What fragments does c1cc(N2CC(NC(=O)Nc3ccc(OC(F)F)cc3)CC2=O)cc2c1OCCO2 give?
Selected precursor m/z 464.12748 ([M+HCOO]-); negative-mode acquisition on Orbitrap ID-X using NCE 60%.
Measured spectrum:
41.99803;100, 44.99773;3, 107.03709;35, 118.02927;8, 138.03554;3, 158.04160;92
